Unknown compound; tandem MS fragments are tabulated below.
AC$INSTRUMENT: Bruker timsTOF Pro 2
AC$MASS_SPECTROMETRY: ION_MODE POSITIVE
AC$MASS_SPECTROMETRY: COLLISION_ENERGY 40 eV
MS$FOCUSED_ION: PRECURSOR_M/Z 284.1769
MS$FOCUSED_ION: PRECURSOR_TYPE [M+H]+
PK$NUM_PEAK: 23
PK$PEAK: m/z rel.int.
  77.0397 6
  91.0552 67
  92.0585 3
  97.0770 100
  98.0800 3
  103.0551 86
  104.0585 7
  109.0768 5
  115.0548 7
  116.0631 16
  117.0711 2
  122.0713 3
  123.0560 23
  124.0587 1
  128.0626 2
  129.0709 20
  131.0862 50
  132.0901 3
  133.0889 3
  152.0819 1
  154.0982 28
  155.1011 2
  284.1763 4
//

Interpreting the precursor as [M+H]+ gives M = 284.1769 - 1.0073, i.e. 283.1696 Da.
14 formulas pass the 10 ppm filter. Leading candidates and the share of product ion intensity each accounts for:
C14H22FN3O2 +0.1 ppm, 92%
C17H21N3O +4.1 ppm, 96%
C7H19F2N9O +5.5 ppm, 67%
C14H25N3OS -7.8 ppm, 89%
C10H18FN9 +9.5 ppm, 90%
Given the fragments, C17H21N3O is the most plausible formula (+4.1 ppm; RDBE 9).
With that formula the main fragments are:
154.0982 C7H12N3O+, loss of C10H10
131.0862 C10H11+, loss of C7H11N3O
129.0709 C10H9+, loss of C7H13N3O
123.0560 C6H7N2O+, loss of C11H15N
116.0631 C9H8+, loss of C8H14N3O
115.0548 C9H7+, loss of C8H15N3O
103.0551 C8H7+, loss of C9H15N3O
97.0770 C5H9N2+, loss of C12H13NO
91.0552 C7H7+, loss of C10H15N3O
Explained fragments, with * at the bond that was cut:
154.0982 *N(C)C(=O)c1c(C)cnn1C
131.0862 *CC1(c2ccccc2)CC1
129.0709 *CC1(c2ccccc2)CC1
123.0560 *C(=O)c1c(C)cnn1C
The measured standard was N,1,4-trimethyl-N-[(1-phenylcyclopropyl)methyl]-1H-pyrazole-5-carboxamide (C17H21N3O), SMILES Cc1cnn(C)c1C(=O)N(C)CC1(c2ccccc2)CC1.
